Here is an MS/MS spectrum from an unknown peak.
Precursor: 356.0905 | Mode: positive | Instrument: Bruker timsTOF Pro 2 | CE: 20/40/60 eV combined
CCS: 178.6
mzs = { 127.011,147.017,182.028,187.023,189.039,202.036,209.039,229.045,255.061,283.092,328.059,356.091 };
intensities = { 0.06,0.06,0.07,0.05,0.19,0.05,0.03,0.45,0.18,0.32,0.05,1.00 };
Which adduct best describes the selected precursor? [M+H]+. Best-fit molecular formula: C13H12F3N7S. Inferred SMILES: C1CCC1c1nnc(Sc2cc(C(F)(F)F)nc3ncnn23)n1C.
